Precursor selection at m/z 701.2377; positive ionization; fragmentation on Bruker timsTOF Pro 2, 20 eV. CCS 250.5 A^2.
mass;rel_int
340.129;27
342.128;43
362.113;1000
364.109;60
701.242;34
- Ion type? [2M+Na]+
- Which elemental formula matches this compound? C17H22ClNO4
- Composition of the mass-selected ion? C34H44Cl2N2NaO8+
